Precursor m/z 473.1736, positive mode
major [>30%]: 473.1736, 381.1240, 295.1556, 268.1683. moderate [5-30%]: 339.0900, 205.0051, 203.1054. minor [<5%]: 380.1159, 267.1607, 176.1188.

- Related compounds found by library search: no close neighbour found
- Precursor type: [M+H]+
- If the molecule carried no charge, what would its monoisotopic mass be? 472.1666
- Neutral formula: C27H25ClN4O2
- Major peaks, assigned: 381.1240 C21H20ClN3O2+; 339.0900 C19H16ClN2O2+; 295.1556 C17H19N4O+; 205.0051 C11H6ClO2+
- Into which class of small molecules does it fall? Benzenoids > Benzene and substituted derivatives > Anilides
- Substructures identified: amide, secondary amine, aniline nitrogen, benzene ring, pyridine, piperazine, furan
- Assigned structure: O=C(c1ccc(-c2ccc(Cl)cc2)o1)N(Cc1ccccn1)c1ccc(N2CCNCC2)cc1
- Which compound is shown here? MK2-IN-1
- Which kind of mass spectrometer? Orbitrap ID-X
- Which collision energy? NCE 20%
